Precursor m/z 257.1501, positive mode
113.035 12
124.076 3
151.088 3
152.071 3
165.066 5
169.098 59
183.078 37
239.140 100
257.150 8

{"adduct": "[M+H]+", "candidate_formulas": "C12H20N2O4 (+2.0 ppm), C13H16N6 (-3.2 ppm), C15H19F3 (-4.1 ppm), C13H21FN2S (+7.3 ppm), C12H23ClF2O (+8.9 ppm); 11 CHNOPSFCl formulas within 10 ppm", "formula": "C12H20N2O4", "precursor_ion": "C12H21N2O4+", "name": "3-(butan-2-yl)-N-(1,3-dihydroxy-2-methylpropan-2-yl)-1,2-oxazole-5-carboxamide", "smiles": "CCC(C)c1cc(C(=O)NC(C)(CO)CO)on1", "instrument": "Bruker timsTOF Pro 2", "collision_energy": "20 eV", "ccs": "164.2"}
